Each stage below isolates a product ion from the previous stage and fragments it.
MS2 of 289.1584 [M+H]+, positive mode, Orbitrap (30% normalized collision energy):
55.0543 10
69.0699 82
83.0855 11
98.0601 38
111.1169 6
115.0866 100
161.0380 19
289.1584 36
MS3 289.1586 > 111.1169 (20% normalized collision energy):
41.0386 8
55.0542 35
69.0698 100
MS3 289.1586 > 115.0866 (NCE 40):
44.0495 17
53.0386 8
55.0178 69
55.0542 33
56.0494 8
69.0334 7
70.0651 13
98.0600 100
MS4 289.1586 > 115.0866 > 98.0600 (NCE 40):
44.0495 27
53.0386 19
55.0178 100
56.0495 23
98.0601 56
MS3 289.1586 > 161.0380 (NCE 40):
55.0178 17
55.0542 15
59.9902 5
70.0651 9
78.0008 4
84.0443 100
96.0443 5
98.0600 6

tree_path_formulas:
C13H25N2O3S+ -(C5H10N2O3S)-> C8H15+
C13H25N2O3S+ -(C8H14O2S)-> C5H11N2O+ -(H3N)-> C5H8NO+
C13H25N2O3S+ -(C8H16O)-> C5H9N2O2S+
{"formula": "C13H24N2O3S", "smiles": "O=C1CC(CNS(=O)(=O)CCC2CCCCC2)CN1"}
